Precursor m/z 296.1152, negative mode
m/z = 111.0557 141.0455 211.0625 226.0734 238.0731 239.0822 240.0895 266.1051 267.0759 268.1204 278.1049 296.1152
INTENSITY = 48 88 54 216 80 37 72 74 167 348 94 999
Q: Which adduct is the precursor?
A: [M-H]-
Q: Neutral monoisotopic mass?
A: 297.1226
Q: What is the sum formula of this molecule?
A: C15H15N5O2
Q: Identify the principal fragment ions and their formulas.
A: 268.1204 C14H14N5O-; 267.0759 C13H9N5O2-; 226.0734 C11H8N5O-
Q: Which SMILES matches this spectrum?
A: O=c1[nH]c(NC2(CO)CC2)nc2c1cnn2-c1ccccc1
Q: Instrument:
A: Bruker timsTOF Pro 2
Q: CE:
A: 20/40/60 eV combined
Q: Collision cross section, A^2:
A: 173.5
